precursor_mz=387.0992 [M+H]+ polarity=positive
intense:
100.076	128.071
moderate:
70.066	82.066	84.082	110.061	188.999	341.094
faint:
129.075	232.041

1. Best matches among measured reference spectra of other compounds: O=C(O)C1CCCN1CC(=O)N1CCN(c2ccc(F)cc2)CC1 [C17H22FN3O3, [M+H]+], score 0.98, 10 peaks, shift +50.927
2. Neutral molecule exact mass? 386.0912
3. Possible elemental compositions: C16H20Cl2N4O3 (+1.8 ppm), C14H24ClFN2O3S2 (+4.7 ppm), C13H24Cl2N4O3S (-7.0 ppm); 184 CHNOPSFCl formulas within 10 ppm
4. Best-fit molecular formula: C16H20Cl2N4O3
5. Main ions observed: 128.071 C6H10NO2+; 110.061 C6H8NO+; 100.076 C5H10NO+; 84.082 C5H10N+; 82.066 C5H8N+
6. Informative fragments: 70.066 = pyrrolinium (proline/pyrrolidine immonium)
7. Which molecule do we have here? 1-{2-[4-(3,5-dichloropyridin-2-yl)piperazin-1-yl]-2-oxoethyl}pyrrolidine-2-carboxylic acid
8. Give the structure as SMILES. O=C(O)C1CCCN1CC(=O)N1CCN(c2ncc(Cl)cc2Cl)CC1
9. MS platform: Bruker timsTOF Pro 2
10. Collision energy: 40 eV
11. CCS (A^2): 192.9
